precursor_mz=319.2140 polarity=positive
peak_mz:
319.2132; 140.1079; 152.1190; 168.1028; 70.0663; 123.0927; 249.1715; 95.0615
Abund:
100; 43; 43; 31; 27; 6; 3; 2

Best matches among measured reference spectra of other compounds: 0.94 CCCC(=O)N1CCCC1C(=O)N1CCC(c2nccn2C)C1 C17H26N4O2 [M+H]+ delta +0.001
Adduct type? [M+H]+
Formula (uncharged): C17H26N4O2
Write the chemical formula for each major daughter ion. 168.1028 C9H14NO2+; 152.1190 C8H14N3+; 140.1079 C8H14NO+
Single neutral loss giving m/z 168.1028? C8H13N3
Identify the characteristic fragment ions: 70.0663 = pyrrolinium (proline/pyrrolidine immonium)
Identify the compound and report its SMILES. CCCC(=O)N1CCCC1C(=O)N1CCCC(c2ncc[nH]2)C1
Instrument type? Bruker timsTOF Pro 2
CE: 20/40/60 eV combined
CCS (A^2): 174.7
